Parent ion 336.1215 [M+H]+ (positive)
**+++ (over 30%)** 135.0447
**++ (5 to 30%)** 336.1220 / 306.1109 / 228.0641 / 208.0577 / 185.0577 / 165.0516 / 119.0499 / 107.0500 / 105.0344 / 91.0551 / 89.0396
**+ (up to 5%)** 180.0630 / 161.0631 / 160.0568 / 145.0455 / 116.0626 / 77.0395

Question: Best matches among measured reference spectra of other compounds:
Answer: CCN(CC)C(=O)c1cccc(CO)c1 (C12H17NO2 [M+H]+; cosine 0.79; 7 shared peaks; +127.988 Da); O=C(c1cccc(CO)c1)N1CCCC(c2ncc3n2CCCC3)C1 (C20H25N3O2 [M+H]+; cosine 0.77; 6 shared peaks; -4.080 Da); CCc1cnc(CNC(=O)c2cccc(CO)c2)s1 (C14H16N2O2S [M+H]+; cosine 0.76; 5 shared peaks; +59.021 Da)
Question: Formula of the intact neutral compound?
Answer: C18H16F3NO2
Question: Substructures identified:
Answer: amide, alcohol, benzene ring, trifluoromethyl
Question: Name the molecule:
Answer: {3-[5-(trifluoromethyl)-1,2,3,4-tetrahydroisoquinoline-2-carbonyl]phenyl}methanol
Question: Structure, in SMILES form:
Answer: O=C(c1cccc(CO)c1)N1CCc2c(cccc2C(F)(F)F)C1
Question: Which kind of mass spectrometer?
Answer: Bruker timsTOF Pro 2
Question: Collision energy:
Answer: 40 eV
Question: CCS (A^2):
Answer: 176.2
